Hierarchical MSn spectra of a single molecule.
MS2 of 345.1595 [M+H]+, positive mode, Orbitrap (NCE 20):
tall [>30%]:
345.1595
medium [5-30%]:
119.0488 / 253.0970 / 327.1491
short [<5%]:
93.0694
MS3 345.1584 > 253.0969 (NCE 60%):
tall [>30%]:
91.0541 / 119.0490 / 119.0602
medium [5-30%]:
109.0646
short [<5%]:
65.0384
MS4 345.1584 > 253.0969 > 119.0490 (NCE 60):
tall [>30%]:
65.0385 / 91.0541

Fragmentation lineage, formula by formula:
C22H21N2O2+ -(C7H8)-> C15H13N2O2+ -(C7H6N2O)-> C8H7O+
Q: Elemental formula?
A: C22H20N2O2
Q: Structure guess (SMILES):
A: Cc1ccc(C(=O)Nc2cccc(NC(=O)c3ccc(C)cc3)c2)cc1
